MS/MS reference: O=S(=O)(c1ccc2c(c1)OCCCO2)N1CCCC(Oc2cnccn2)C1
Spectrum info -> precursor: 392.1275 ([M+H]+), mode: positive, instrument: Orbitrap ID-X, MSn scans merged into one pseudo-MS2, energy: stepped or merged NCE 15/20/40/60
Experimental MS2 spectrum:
mass/charge height ion
55.018 3 C3H3O+
65.038 9 C5H5+
77.038 6 C6H5+
79.054 3 C6H7+
82.065 8 C5H8N+
91.054 10 C7H7+
93.033 3 C6H5O+
93.070 5 C7H9+
95.049 4 C6H7O+
103.054 2 C8H7+
107.013 62 C6H3O2+
121.028 4 C7H5O2+
165.054 13
167.070 26
169.005 4
177.066 82
213.021 69 C9H9O4S+
242.048 15 C10H12NO4S+
296.095 100 C14H18NO4S+
